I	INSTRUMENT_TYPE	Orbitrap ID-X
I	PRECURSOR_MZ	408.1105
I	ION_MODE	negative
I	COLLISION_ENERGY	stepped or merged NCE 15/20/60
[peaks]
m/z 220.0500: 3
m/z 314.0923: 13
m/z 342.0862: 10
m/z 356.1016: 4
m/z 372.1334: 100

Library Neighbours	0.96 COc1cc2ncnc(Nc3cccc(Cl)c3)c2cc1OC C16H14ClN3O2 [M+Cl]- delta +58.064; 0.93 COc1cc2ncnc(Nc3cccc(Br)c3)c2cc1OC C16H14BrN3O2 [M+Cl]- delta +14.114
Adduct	[M+Cl]-
Formula	C22H19N3O3
Class	Benzene and substituted derivatives / Diphenylethers
Groups	methoxy; aniline nitrogen; benzene ring; pyrimidine
Smiles	n1cnc2cc(OC)c(OC)cc2c1Nc1ccc(Oc2ccccc2)cc1
